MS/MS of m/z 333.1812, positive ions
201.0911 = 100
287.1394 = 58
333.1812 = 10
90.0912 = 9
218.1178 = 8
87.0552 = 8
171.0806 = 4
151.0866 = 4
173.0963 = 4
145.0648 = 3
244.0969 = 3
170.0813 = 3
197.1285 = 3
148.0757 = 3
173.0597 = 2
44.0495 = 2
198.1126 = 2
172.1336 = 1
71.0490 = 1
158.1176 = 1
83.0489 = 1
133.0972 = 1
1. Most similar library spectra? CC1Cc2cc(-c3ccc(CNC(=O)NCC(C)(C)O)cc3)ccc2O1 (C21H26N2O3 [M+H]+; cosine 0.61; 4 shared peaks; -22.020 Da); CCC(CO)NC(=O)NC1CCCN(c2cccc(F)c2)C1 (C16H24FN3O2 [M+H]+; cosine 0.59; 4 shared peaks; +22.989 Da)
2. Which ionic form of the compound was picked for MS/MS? [M+H]+
3. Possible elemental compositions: C10H26ClFN6O3 (+0.1 ppm), C18H30ClFS (-0.5 ppm), C9H26FN6O4P (+0.6 ppm), C18H24N2O4 (+1.0 ppm), C17H29ClO4 (-4.6 ppm); 18 CHNOPSFCl formulas within 5 ppm
4. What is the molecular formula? C18H24N2O4
5. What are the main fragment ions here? 287.1394 C16H19N2O3+; 201.0911 C13H13O2+; 90.0912 C4H12NO+
6. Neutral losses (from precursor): C2H6O (ethanol) to 287.1394
7. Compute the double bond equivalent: 8
8. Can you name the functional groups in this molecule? urea; benzene ring
9. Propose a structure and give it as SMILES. CCOCCN1C(=O)NC2c3cc(C)ccc3OC13CCCOC23
10. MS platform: Orbitrap ID-X
11. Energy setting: NCE 30%
